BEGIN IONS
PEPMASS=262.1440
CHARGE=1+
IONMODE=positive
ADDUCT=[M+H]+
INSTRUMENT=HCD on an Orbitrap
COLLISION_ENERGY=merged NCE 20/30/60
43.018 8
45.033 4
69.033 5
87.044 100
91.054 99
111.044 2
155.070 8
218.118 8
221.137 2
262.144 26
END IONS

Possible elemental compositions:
C15H19NO3 (+0.9 ppm), C8H19N7OS (-1.7 ppm), C12H20FNO4 (-3.5 ppm), C10H20ClN5O (+4.2 ppm), C9H20N5O2P (+4.8 ppm); 6 CHNOPSFCl formulas within 5 ppm
What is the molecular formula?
C15H19NO3
Precursor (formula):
C15H20NO3+
Which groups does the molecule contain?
amide, benzene ring
Structure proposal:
CC1(C2(C(=O)NCc3ccccc3)CC2)OCCO1
